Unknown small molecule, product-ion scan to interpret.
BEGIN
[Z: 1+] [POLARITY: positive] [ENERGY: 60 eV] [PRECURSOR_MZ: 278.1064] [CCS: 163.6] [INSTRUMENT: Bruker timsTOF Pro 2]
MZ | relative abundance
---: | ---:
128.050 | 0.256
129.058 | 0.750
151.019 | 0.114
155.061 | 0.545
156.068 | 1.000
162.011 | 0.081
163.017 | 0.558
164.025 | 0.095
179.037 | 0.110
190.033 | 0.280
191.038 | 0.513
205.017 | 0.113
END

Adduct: [M+H]+
Neutral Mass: 277.0982
Formula: C14H16ClN3O
Rdbe: 8
Groups: amide; aniline nitrogen; benzene ring; pyridine; aryl chloride
Smiles: CC(C)(CNc1ccnc2cc(Cl)ccc12)C(N)=O
